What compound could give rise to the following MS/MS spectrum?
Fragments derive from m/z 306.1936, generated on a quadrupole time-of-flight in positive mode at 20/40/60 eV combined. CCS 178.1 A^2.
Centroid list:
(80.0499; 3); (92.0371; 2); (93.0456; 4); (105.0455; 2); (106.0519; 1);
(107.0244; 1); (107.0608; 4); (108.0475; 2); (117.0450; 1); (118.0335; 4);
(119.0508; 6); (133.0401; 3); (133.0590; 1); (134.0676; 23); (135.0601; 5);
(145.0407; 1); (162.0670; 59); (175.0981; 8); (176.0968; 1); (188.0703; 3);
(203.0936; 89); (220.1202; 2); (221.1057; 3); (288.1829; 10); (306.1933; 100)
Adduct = [M+H]+
Formula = C15H23N5O2
Smiles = Cc1nn(C)c(-n2ccnc2C)c1C(=O)NCC(O)C(C)C
